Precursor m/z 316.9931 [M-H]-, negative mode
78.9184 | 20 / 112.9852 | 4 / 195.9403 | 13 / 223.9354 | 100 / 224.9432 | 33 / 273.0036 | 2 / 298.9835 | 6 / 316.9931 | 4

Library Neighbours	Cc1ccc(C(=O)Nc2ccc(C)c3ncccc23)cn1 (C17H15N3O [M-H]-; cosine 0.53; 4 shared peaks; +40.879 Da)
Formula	C14H11BrN2O2
Fragments	224.9432 C8H4BrNO2-; 223.9354 C8H3BrNO2-; 78.9184 Br-
Rdbe	10
Groups	lactam, alcohol, benzene ring, pyridine, aryl bromide
Smiles	c1ccnc(CC2(O)C(=O)Nc3ccc(Br)cc32)c1
Instrument	Orbitrap ID-X
Collision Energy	NCE 30%
